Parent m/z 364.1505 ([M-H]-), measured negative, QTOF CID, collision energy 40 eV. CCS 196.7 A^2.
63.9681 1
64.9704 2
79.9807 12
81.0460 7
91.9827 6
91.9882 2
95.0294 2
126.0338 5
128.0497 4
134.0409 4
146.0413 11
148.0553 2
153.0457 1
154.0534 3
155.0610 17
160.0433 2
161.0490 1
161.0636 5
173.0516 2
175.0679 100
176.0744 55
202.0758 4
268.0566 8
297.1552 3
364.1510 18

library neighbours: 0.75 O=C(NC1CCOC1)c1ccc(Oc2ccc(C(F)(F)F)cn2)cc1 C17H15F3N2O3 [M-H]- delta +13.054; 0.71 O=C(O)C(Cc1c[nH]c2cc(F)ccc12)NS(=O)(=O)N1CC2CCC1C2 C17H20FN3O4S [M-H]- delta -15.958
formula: C18H24FN3O2S
precursor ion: C18H23FN3O2S-
groups: sulfonamide; benzene ring; pyrazole; aryl fluoride
name: 1-cyclohexyl-N-{2-[1-(4-fluorophenyl)-1H-pyrazol-3-yl]ethyl}methanesulfonamide
smiles: O=S(=O)(CC1CCCCC1)NCCc1ccn(-c2ccc(F)cc2)n1
